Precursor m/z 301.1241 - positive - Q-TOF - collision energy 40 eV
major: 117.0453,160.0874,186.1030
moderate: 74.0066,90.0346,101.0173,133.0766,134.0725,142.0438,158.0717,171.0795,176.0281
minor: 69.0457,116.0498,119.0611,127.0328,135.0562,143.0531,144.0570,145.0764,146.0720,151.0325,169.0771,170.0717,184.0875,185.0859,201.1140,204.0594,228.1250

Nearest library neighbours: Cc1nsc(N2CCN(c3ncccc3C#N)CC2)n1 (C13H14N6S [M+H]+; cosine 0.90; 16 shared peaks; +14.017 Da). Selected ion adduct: [M+H]+. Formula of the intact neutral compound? C14H16N6S. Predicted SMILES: c1(N2CCN(c3cc(C#N)cc(C)n3)CC2)nc(C)ns1.
